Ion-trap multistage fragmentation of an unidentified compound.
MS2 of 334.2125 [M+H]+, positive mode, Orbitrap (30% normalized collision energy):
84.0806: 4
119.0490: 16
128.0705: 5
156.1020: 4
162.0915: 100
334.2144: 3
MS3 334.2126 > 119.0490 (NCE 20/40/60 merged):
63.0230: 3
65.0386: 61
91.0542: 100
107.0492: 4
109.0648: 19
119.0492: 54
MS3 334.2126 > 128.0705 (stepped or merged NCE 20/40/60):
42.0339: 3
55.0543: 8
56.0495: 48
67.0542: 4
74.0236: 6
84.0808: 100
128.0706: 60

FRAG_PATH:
C18H28N3O3+ -(C10H21N3O2)-> C8H7O+
C18H28N3O3+ -(C12H18N2O)-> C6H10NO2+
1. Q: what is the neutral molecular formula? C18H27N3O3
2. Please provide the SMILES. CCOC(=O)N1CCC(NCCNC(=O)c2ccccc2C)CC1
